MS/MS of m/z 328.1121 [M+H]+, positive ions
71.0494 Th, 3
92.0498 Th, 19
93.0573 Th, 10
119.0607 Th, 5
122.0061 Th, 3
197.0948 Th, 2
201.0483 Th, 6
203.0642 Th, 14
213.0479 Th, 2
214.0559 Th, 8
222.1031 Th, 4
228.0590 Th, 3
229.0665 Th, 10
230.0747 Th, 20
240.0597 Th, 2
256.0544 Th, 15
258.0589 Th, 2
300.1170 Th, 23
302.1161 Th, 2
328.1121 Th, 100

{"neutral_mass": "327.1041", "formula": "C17H17N3O2S", "fragments": "300.1170 C16H18N3OS+; 256.0544 C13H10N3OS+; 230.0747 C12H12N3S+", "rdbe": "11", "name": "N-[7-methyl-2-(thiophen-2-yl)imidazo[1,2-a]pyridin-3-yl]oxolane-2-carboxamide", "smiles": "Cc1ccn2c(NC(=O)C3CCCO3)c(-c3cccs3)nc2c1", "instrument": "Bruker timsTOF Pro 2", "collision_energy": "20/40/60 eV combined", "ccs": "175.3"}
